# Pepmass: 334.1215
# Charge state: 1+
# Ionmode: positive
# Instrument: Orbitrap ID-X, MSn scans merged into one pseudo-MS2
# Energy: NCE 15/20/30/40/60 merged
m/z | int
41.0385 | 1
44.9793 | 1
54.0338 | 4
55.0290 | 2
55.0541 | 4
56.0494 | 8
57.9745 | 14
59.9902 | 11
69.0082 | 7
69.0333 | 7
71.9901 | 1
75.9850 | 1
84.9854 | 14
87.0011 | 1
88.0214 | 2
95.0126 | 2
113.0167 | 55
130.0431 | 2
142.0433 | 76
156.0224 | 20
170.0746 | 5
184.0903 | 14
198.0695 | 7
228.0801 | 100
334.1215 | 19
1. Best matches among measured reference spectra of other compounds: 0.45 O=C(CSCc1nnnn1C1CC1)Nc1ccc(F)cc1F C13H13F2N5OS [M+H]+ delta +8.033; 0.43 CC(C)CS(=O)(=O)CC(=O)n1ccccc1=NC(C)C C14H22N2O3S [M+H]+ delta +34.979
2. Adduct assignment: [M+H]+
3. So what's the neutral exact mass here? 333.1147
4. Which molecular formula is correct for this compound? C16H19N3O3S
5. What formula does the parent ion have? C16H20N3O3S+
6. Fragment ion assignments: 228.0801 C9H14N3O2S+; 142.0433 C5H8N3S+; 113.0167 C4H5N2S+
7. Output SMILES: CCc1nnc(NC(=O)C2(C)COC(c3ccccc3)OC2)s1
8. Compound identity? N-(5-ethyl-1,3,4-thiadiazol-2-yl)-5-methyl-2-phenyl-1,3-dioxane-5-carboxamide
